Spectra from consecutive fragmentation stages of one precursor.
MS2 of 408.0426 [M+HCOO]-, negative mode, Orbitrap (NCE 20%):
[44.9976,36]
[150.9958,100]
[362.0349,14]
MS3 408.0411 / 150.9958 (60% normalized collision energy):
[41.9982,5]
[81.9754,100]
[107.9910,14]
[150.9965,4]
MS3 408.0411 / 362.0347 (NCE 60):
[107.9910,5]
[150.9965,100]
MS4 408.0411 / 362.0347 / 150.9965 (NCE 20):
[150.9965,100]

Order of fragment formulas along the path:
C17H15ClN3O5S-, minus C9H11N3O4S gives C8H4ClO-
C17H15ClN3O5S-, minus CH2O2 gives C16H13ClN3O3S-, minus C10H10ClNO2 gives C6H3N2OS-
1. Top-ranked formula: C16H14ClN3O3S
2. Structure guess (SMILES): COc1cc(Cl)ccc1C(=O)NCCn1cnc2ccsc2c1=O
